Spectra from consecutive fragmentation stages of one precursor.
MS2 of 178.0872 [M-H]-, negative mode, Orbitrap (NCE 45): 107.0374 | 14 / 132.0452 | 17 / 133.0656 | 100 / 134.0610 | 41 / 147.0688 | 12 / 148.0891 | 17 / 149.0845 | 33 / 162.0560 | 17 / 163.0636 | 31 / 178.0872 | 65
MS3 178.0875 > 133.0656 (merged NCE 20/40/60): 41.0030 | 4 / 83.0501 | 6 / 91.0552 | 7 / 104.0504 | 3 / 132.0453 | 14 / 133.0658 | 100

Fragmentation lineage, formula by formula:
C10H12NO2- -(CH3NO)-> C9H9O-
FORMULA	C10H13NO2
SMILES	CC(C)c1cc(N=O)c(C)cc1O
